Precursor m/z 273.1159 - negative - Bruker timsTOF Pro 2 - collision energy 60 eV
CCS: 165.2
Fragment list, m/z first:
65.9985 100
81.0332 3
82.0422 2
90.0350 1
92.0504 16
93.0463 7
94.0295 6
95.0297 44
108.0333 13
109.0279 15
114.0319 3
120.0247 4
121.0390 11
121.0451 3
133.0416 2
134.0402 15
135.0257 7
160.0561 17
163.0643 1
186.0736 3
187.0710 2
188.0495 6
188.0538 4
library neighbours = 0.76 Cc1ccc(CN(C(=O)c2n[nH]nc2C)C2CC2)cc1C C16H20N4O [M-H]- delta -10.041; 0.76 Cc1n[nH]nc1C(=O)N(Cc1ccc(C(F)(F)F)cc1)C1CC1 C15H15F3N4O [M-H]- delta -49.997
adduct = [M-H]-
formula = C14H15FN4O
smiles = c1cc(CN(C(=O)c2n[nH]nc2C)C2CC2)ccc1F
